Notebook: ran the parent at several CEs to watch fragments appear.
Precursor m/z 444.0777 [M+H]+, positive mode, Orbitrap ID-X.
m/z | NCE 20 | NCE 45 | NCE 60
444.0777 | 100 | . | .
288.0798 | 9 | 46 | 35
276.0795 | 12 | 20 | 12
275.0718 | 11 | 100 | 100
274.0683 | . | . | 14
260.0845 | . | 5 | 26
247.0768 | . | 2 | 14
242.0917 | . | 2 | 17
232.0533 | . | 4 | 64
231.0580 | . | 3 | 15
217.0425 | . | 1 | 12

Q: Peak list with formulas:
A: 288.0798 C14H14N3O2S+; 276.0795 C13H14N3O2S+; 260.0845 C13H14N3OS+; 232.0533 C11H10N3OS+; 231.0580 C12H11N2OS+; 217.0425 C11H9N2OS+
Q: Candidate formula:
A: C21H18ClN3O4S
Q: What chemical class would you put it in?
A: Organoheterocyclic compounds > Benzoxazines > Benzoxazinones
Q: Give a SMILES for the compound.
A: Cc1sc(NC(=O)COc2ccc(Cl)cc2)nc1-c1ccc2c(c1)NC(=O)C(C)O2
